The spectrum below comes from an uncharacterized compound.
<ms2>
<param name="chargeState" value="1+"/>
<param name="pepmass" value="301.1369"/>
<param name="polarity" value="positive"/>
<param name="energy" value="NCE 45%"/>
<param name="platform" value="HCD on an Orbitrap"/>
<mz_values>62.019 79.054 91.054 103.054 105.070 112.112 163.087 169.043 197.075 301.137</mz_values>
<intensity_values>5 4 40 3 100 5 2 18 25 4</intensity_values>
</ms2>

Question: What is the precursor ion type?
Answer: [M+H]+
Question: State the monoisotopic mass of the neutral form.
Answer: 300.1296
Question: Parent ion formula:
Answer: C17H21N2OS+
Question: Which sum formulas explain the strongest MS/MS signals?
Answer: 197.075 C9H13N2OS+; 105.070 C8H9+; 91.054 C7H7+
Question: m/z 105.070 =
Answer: C8H9+
Question: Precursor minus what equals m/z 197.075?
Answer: C8H8
Question: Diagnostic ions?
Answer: 91.054 = benzyl/tropylium
Question: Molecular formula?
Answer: C17H20N2OS
Question: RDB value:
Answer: 9
Question: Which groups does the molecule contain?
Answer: thioether, benzene ring, pyrimidine
Question: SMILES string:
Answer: CCSc1nc(=O)n(CCc2ccccc2)c2c1CCC2
